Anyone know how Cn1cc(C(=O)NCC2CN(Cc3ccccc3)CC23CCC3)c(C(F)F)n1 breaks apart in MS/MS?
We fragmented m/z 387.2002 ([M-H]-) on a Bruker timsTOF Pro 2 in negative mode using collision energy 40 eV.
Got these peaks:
91.0306 <99>[C5H3N2-] 111.0353 <27>[C5H4FN2-] 131.0420 <100>[C5H5F2N2-] 387.1960 <2>
